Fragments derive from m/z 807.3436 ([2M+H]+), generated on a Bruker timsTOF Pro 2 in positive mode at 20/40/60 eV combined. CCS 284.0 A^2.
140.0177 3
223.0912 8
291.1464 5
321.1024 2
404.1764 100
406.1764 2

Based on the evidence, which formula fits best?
C19H25N5O3S
PRECURSOR_FORMULA:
C38H51N10O6S2+
SMILES:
CCc1ncc(C(=O)N2CCCC(n3ncc(N4CCOCC4)cc3=O)C2)s1
Identify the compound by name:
2-[1-(2-ethyl-1,3-thiazole-5-carbonyl)piperidin-3-yl]-5-(morpholin-4-yl)-2,3-dihydropyridazin-3-one
